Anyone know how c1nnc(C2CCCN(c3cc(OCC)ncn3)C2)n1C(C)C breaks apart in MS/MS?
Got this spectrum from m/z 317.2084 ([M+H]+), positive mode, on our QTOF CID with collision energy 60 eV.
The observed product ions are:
136.088   100
122.072   26
108.056   24
151.098   22
96.056   21
124.088   20
203.094   19
121.064   19
177.114   18
92.050   17
109.077   14
120.056   14
